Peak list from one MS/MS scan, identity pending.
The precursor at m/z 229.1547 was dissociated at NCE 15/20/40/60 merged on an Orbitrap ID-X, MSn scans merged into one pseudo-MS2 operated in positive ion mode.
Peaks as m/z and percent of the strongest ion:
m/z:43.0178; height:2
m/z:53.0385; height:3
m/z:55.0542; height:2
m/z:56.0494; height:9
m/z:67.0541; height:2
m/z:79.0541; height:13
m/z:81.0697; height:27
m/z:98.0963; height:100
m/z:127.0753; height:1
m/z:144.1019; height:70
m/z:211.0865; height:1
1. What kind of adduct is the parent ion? [M+H]+
2. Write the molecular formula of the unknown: C11H20N2O3
3. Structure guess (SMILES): CC(C)NC(=O)NC1(C(=O)O)CCCCC1
